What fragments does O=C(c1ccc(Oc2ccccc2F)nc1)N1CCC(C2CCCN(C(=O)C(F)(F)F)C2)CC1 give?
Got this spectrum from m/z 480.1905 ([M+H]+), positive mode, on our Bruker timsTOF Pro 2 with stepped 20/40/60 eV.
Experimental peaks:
#mz,Intensity,annotation
216.047,1000,
480.192,591,C24H26F4N3O3+
188.051,89,
160.056,76,C7H8F2NO+
218.060,52,
133.045,25,
CCS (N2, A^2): 202.8
